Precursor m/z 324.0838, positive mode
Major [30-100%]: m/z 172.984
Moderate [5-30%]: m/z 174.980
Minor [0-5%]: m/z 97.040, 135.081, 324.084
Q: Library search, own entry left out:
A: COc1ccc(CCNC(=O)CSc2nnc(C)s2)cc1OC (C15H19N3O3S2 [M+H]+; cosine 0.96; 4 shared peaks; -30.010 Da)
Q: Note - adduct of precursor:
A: [M+H]+
Q: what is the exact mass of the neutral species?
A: 323.0762
Q: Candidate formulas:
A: C14H17N3O2S2 (+0.9 ppm), C8H14ClF4N5O2 (-2.1 ppm), C8H19FNO9P (-5.0 ppm), C15H18NO3PS (+6.3 ppm); 73 CHNOPSFCl formulas within 10 ppm
Q: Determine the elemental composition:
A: C14H17N3O2S2
Q: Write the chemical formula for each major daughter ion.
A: 172.984 C5H5N2OS2+; 135.081 C9H11O+
Q: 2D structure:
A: N(CCc1ccc(OC)cc1)C(=O)CSc1nnc(C)s1
Q: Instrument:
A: Bruker timsTOF Pro 2
Q: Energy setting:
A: 20 eV
Q: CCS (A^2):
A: 167.2
